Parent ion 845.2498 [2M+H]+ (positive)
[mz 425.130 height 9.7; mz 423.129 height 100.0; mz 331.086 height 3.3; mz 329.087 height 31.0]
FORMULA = C22H19FN4O2S
PRECURSOR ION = C44H39F2N8O4S2+
RDBE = 15
INSTRUMENT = Bruker timsTOF Pro 2
COLLISION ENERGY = 40 eV
CCS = 267.3
